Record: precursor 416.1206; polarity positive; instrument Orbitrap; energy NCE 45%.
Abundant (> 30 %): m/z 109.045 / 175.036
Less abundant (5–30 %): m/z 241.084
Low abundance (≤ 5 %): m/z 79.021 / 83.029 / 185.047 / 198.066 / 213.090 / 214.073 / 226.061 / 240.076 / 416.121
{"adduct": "[M+H]+", "formula": "C21H16F3N3O3", "smiles": "COc1cccc(-c2cc3c(=O)n(Cc4ccccc4OC(F)(F)F)ccn3n2)c1", "name": "2-(3-methoxyphenyl)-5-{[2-(trifluoromethoxy)phenyl]methyl}-4H,5H-pyrazolo[1,5-a]pyrazin-4-one"}
